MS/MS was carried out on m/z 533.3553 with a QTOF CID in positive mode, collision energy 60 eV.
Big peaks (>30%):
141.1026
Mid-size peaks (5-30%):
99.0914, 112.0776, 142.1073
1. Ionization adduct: [2M+H]+
2. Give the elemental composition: C13H22N4O2
3. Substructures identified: amide; tertiary amine; piperazine
4. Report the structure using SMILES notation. CC(=O)N1CCN(Cc2nnc(C(C)(C)C)o2)CC1
